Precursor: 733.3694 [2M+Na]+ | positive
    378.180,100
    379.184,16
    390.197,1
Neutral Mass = 355.1896
Formula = C20H25N3O3
Instrument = Bruker timsTOF Pro 2
Collision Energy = 40 eV
Ccs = 271.0
